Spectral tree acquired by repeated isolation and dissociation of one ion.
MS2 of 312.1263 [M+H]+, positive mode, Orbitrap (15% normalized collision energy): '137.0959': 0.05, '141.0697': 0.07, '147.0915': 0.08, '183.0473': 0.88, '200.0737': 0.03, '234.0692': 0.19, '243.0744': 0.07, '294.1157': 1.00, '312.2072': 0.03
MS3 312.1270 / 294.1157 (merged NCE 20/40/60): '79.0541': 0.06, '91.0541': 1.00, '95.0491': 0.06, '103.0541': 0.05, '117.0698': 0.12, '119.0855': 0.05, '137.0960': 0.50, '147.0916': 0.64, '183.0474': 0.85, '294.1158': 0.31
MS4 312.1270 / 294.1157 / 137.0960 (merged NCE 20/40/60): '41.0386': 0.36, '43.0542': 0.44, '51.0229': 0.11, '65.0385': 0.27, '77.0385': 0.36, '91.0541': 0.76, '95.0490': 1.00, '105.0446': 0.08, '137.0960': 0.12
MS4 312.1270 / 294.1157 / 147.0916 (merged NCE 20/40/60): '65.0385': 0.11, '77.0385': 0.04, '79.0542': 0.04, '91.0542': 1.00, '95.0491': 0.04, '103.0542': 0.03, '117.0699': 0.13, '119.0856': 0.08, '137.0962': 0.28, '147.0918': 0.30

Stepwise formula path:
C15H22NO4S+, minus H2O gives C15H20NO3S+
Formula: C15H21NO4S
Annotation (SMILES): CC(C)c1ccc(S(=O)(=O)NC2CCC(C(=O)O)C2)cc1
